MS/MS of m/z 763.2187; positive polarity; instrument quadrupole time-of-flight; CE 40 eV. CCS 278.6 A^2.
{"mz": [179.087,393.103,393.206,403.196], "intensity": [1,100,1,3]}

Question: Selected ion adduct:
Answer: [2M+Na]+
Question: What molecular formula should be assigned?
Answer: C15H22N4O3S2
Question: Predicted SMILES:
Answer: CC(C)(C)c1ccc(S(=O)(=O)N2CCC(c3nc(=O)[nH][nH]3)CC2)s1
Question: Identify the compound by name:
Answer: 5-{1-[(5-tert-butylthiophen-2-yl)sulfonyl]piperidin-4-yl}-2,3-dihydro-1H-1,2,4-triazol-3-one
